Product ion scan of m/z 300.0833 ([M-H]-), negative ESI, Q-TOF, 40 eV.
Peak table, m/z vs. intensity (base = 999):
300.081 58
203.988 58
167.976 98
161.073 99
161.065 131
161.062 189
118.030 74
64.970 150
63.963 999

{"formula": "C14H20ClNO2S", "smiles": "O=S(=O)(CC1CCCCC1)NCc1ccccc1Cl"}
